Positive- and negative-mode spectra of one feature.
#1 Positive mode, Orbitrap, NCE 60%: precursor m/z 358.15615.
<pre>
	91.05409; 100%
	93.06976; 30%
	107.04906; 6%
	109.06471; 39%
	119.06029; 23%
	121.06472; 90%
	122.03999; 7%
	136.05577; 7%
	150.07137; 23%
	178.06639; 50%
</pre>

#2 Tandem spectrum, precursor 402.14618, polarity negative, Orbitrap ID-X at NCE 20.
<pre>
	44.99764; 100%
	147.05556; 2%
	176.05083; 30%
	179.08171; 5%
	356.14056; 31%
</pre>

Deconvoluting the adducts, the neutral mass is 357.1489 from 358.15615 as [M+H]+, 357.1480 from 402.14618 as [M+HCOO]-.
{"formula": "C19H20FN3O3", "fragments": "from the [M+H]+ precursor, 178.06639 C10H9FNO+, 121.06472 C8H9O+, 109.06471 C7H9O+, 93.06976 C7H9+, 91.05409 C7H7+", "smiles": "COc1ccccc1CNC(=O)NC1CC(=O)N(c2cccc(F)c2)C1"}
